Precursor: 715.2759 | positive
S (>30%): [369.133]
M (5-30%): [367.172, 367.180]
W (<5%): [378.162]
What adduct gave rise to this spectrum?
[2M+Na]+
Elemental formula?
C20H18N4O2
Top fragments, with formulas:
369.133 C20H18N4NaO2+
MS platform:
Bruker timsTOF Pro 2
CE:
20/40/60 eV combined
Collision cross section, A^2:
275.2
